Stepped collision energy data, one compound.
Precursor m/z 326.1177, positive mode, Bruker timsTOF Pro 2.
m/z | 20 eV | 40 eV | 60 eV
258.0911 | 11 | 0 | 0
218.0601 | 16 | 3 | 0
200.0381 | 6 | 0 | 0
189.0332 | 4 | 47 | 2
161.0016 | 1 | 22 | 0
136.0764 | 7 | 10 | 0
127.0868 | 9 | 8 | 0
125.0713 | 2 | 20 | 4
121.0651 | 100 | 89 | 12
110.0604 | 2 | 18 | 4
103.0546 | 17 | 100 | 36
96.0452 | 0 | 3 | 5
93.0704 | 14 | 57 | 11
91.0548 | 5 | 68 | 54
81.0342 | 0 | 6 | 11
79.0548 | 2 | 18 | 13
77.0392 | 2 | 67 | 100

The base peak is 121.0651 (C8H9O+) when the collision energy is low and 77.0392 (C6H5+) when it is high.
1. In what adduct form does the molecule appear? [M+H]+
2. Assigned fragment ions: 258.0911 C10H16N3O3S+; 218.0601 C7H12N3O3S+; 161.0016 C4H5N2O3S+; 136.0764 C8H10NO+; 125.0713 C6H9N2O+; 121.0651 C8H9O+; 110.0604 C6H8NO+; 103.0546 C8H7+
3. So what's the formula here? C14H19N3O4S
4. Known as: N-[(3-ethyl-1,2-oxazol-5-yl)methyl]-2-(furan-2-yl)pyrrolidine-1-sulfonamide
5. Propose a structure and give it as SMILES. CCc1cc(CNS(=O)(=O)N2CCCC2c2ccco2)on1
